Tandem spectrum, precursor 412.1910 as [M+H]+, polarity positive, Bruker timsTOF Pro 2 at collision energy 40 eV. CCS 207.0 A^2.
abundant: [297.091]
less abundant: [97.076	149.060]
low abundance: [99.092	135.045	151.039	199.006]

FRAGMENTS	297.091 C13H17N2O4S+, 199.006 C8H7O4S+, 135.045 C8H7O2+, 99.092 C5H11N2+, 97.076 C5H9N2+
FORMULA	C19H29N3O5S
SMILES	CCC(CC)NC(=O)CN1CCN(S(=O)(=O)c2ccc3c(c2)OCCO3)CC1
